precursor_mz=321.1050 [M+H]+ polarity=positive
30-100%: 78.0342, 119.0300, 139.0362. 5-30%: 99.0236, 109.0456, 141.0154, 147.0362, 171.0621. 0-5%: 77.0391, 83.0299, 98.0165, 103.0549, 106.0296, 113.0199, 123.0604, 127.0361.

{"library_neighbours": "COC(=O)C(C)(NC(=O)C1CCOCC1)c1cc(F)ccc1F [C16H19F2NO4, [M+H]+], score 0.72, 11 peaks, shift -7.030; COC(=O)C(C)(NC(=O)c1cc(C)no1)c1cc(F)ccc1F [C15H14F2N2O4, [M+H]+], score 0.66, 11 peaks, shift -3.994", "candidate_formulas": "C9H20ClF2N4O2P (-1.0 ppm), C16H14F2N2O3 (+1.5 ppm), C20H17O2P (+3.5 ppm), C7H19F2N6O2PS (-5.8 ppm), C13H18F2N2O3S (-9.0 ppm); 72 CHNOPSFCl formulas within 10 ppm", "formula": "C16H14F2N2O3", "smiles": "COC(=O)C(C)(NC(=O)c1ccccn1)c1cc(F)ccc1F", "instrument": "Bruker timsTOF Pro 2", "collision_energy": "60 eV", "ccs": "171.9"}
